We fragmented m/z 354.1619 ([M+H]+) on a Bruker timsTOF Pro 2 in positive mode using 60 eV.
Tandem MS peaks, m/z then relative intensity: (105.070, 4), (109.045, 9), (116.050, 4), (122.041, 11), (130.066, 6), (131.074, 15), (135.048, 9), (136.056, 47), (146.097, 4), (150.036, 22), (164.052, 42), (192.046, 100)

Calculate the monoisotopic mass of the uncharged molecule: 353.1540. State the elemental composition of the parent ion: C20H21FN3O2+. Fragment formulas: 192.046 C10H7FNO2+, 164.052 C9H7FNO+, 150.036 C8H5FNO+, 136.056 C8H7FN+, 135.048 C8H6FN+, 122.041 C7H5FN+, 116.050 C8H6N+, 109.045 C7H6F+. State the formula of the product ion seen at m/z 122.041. C7H5FN+. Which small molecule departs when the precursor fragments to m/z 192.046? C10H14N2. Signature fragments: 109.045 = fluorobenzyl. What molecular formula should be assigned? C20H20FN3O2. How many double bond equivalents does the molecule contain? 12. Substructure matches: amide, lactam, aniline nitrogen, benzene ring, aryl fluoride. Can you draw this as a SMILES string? C1c2ccccc2N(C)CCN1C(=O)c1cc2c(cc1F)NC(=O)CC2.
